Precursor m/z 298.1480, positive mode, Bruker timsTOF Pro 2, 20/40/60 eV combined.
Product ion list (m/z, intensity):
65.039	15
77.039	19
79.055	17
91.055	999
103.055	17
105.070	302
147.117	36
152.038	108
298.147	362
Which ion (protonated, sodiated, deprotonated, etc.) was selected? [M+H]+
What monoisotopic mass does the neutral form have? 297.1399
m/z 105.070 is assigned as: C8H9+
What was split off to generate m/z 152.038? C11H14
Diagnostic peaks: 91.055 = benzyl/tropylium
Molecular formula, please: C15H23NO3S
How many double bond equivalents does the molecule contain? 5
What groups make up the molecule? alcohol, secondary amine, benzene ring
Predicted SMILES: CC(C)C(CNC1CS(=O)(=O)CC1O)c1ccccc1
Identify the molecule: rac-(3R,4R)-3-hydroxy-4-[(3-methyl-2-phenylbutyl)amino]-1lambda6-thiolane-1,1-dione
